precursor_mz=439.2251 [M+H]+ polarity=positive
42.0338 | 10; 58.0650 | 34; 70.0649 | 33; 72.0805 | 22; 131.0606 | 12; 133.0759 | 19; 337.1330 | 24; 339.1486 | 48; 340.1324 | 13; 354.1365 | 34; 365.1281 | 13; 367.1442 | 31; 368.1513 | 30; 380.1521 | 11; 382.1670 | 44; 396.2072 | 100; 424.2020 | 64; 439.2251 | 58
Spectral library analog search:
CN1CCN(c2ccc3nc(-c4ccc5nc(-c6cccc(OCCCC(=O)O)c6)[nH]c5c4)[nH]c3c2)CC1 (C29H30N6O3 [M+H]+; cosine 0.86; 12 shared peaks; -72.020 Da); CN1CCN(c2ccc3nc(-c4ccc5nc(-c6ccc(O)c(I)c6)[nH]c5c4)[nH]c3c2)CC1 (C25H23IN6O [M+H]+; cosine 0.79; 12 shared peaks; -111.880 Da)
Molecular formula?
C26H26N6O
Groups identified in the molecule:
methoxy; tertiary amine; aniline nitrogen; benzene ring; piperazine; imidazole
Molecular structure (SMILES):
COc1ccc(-c2nc3ccc(-c4nc5ccc(N6CCN(C)CC6)cc5[nH]4)cc3[nH]2)cc1
Instrument:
Orbitrap ID-X
Energy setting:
NCE 60%
